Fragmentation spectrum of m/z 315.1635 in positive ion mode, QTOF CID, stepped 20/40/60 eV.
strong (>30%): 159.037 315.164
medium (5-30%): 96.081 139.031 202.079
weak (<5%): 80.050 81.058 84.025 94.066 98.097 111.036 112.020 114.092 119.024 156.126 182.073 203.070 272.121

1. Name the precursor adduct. [M+H]+
2. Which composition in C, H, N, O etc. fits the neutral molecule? C14H20F2N4O2
3. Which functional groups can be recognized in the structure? amide; tertiary amine; piperidine; morpholine; pyrazole
4. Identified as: 1-(2,2-difluoroethyl)-5-{6-methyl-octahydro-2H-pyrido[4,3-b][1,4]oxazine-4-carbonyl}-1H-pyrazole
5. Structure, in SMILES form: CN1CCC2OCCN(C(=O)c3ccnn3CC(F)F)C2C1
